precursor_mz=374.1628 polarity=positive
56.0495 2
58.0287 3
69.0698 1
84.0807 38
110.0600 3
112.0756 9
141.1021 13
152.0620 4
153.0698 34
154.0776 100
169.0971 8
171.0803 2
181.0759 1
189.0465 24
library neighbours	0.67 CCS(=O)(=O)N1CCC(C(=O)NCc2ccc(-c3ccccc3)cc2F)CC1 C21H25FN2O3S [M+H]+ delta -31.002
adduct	[M+H]+
candidate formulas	C20H24ClN3O2 (-0.5 ppm), C17H27NO6S (-1.0 ppm), C15H24ClF4N3O (+3.0 ppm), C13H21ClFN9O (+3.6 ppm); 36 CHNOPSFCl formulas within 5 ppm
formula	C20H24ClN3O2
diagnostic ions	84.0807 = tetrahydropyridinium (piperidine type)
groups	amide, urea, benzene ring, piperidine, aryl chloride
smiles	CNC(=O)C1CCCN(C(=O)NC(C)c2ccc(Cl)c3ccccc23)C1
name	N1-[1-(4-chloronaphthalen-1-yl)ethyl]-N3-methylpiperidine-1,3-dicarboxamide
instrument	Orbitrap ID-X
collision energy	NCE 60
